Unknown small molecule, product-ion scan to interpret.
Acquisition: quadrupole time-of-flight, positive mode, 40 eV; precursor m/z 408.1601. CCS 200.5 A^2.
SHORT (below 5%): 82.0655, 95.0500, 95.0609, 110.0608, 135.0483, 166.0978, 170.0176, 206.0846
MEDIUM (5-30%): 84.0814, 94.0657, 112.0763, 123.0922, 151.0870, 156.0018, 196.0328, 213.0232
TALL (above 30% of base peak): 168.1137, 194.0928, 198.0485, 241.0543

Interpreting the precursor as [M+H]+ gives M = 408.1601 - 1.0073, i.e. 407.1528 Da.
The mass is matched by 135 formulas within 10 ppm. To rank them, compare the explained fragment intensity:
C14H20F3N7O4 -0.2 ppm, 100%
C16H26FN3O6S +0.5 ppm, 100%
C17H30NO6PS -0.8 ppm, 100%
C19H23ClFN5O2 +1.0 ppm, 100%
C17H19F2N7O3 +2.7 ppm, 100%
C19H23ClFN5O2 and C14H20F3N7O4 tie on the fragments. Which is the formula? C19H23ClFN5O2 (+1.0 ppm, RDBE 10).
Interpreting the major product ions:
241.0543 C11H11ClFN2O+, loss of C8H13N3O
213.0232 C9H7ClFN2O+, loss of C10H17N3O
198.0485 C10H10ClFN+, loss of C9H14N4O2
196.0328 C10H8ClFN+, loss of C9H16N4O2
194.0928 C9H12N3O2+, loss of C10H12ClFN2
168.1137 C8H14N3O+, loss of C11H10ClFN2O
156.0018 C7H4ClFN+, loss of C12H20N4O2
151.0870 C8H11N2O+, loss of C11H13ClFN3O
112.0763 C6H10NO+, loss of C13H14ClFN4O
Here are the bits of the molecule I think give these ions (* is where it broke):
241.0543 *C(=O)NC1CCN(c2ccc(Cl)c(F)c2)C1
198.0485 *C1CCN(c2ccc(Cl)c(F)c2)C1
196.0328 *C1CCN(c2ccc(Cl)c(F)c2)C1
194.0928 *C(=O)N1CCC(c2nc(C)no2)CC1
Hit: N-[1-(4-chloro-3-fluorophenyl)pyrrolidin-3-yl]-4-(3-methyl-1,2,4-oxadiazol-5-yl)piperidine-1-carboxamide, C19H23ClFN5O2, Cc1noc(C2CCN(C(=O)NC3CCN(c4ccc(Cl)c(F)c4)C3)CC2)n1
